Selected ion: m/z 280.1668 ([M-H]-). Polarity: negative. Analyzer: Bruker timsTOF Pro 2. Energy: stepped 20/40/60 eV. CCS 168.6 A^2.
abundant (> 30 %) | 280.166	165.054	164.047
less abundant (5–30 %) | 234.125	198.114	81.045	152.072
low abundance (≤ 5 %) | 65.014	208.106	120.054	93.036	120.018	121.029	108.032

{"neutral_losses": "C2H6O (ethanol) to 234.125", "formula": "C14H23N3O3", "name": "N-[(3-ethoxy-1-hydroxy-2,2-dimethylcyclobutyl)methyl]-1-methyl-1H-pyrazole-4-carboxamide", "smiles": "CCOC1CC(O)(CNC(=O)c2cnn(C)c2)C1(C)C"}
